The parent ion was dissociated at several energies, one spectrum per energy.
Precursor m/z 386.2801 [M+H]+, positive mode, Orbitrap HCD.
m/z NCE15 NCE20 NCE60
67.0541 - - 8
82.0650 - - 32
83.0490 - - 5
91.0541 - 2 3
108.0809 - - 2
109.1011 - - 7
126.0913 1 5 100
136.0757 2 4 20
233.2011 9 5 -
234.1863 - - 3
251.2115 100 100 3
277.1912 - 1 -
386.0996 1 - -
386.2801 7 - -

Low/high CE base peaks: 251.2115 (C15H27N2O+) / 126.0913 (C7H12NO+).
Question: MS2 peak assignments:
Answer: 251.2115 C15H27N2O+, 136.0757 C8H10NO+, 126.0913 C7H12NO+, 82.0650 C5H8N+
Question: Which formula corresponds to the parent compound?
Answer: C23H35N3O2
Question: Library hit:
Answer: N-[2-(CYCLOHEX-1-EN-1-YL)ETHYL]-2-[1-(3,4,5-TRIMETHYL-1H-PYRROLE-2-CARBONYL)PIPERIDIN-4-YL]ACETAMIDE
Question: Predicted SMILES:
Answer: C1CC(CC(=O)NCCC2=CCCCC2)CCN1C(=O)c1[nH]c(C)c(C)c1C
